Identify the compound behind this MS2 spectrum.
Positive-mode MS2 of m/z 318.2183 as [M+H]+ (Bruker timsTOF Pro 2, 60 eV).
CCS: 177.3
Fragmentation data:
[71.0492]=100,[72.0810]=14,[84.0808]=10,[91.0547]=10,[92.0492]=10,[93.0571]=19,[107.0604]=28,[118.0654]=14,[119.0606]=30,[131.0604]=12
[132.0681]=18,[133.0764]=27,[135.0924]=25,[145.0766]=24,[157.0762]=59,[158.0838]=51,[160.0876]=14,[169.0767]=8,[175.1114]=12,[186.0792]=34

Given [M+H]+, one obtains M = 318.2183 - 1.0073 = 317.2110 Da.
The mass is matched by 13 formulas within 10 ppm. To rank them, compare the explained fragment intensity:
C18H27N3O2 +2.2 ppm, 99%
C11H24FN9O +7.1 ppm, 64%
C13H25F2N7 -9.2 ppm, 57%
C16H32NO3P -3.0 ppm, 48%
C17H32ClNO2 -3.6 ppm, 43%
Fragment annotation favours C18H27N3O2, with a +2.2 ppm error and RDBE of 7.
Here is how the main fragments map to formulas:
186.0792 C11H10N2O+, loss of C7H18NO
158.0838 C10H10N2+, loss of C8H18NO2
157.0762 C10H9N2+, loss of C8H19NO2
133.0764 C8H9N2+, loss of C10H19NO2
119.0606 C7H7N2+, loss of C11H21NO2
107.0604 C6H7N2+, loss of C12H21NO2
71.0492 C4H7O+, loss of C14H21N3O
Note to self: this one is CCN1CCN(c2ccccc2NC(=O)CC2CCCO2)CC1, C18H27N3O2.
